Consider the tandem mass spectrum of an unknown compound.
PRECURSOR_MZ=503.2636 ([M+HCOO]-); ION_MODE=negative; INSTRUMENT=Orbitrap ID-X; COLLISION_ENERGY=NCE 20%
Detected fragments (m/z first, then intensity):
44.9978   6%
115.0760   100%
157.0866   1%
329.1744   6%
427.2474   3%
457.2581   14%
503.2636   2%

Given [M+HCOO]-, one obtains M = 503.2636 - 44.9982 = 458.2654 Da.
Filtering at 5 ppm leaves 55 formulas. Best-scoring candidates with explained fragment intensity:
C17H36F2N6O6 -2.3 ppm, 100%
C14H39N10O3PS -2.4 ppm, 100%
C15H39ClN10O2S -2.8 ppm, 100%
C27H38O6 -3.1 ppm, 100%
Result: C27H38O6 (-3.1 ppm, RDBE 9). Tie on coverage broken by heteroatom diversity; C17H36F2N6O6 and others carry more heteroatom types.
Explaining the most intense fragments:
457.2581 C27H37O6-, loss of formic acid from the adduct (CH2O2)
329.1744 C20H25O4-, loss of C8H14O4
115.0760 C6H11O2-, loss of C22H28O6
44.9978 CHO2-, loss of C27H38O6
Fragment-to-structure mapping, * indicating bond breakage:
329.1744 *C(=O)C1(O)CCC2C3CCC4=CC(=O)C=CC4(C)C3C(O)CC21C
115.0760 *OC(=O)CC(C)(C)C
Result: prednisolone tebutate | C27H38O6 | CC12CC(O)C3C(CCC4=CC(=O)C=CC43C)C1CCC2(O)C(=O)COC(=O)CC(C)(C)C
